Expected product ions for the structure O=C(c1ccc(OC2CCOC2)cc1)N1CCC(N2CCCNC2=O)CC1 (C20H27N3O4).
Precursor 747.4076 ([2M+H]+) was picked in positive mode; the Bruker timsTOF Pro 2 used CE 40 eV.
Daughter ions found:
121.0294 24 C7H5O2+
166.1346 142 C9H16N3+
191.0709 261 C11H11O3+
374.2085 999 C20H28N3O4+
